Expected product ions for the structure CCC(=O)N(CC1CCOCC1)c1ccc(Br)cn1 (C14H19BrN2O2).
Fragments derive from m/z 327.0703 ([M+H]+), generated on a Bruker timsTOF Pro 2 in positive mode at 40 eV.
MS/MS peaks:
strong (>30%): 172.972 [C5H6BrN2+] 184.972 [C6H6BrN2+] 271.045 [C11H16BrN2O+]
medium (5-30%): 81.071 [C6H9+] 99.081 [C6H11O+] 253.034 [C11H14BrN2+]
weak (<5%): 69.071 [C5H9+] 77.040 79.055 [C6H7+] 155.946 [C5H3BrN+]
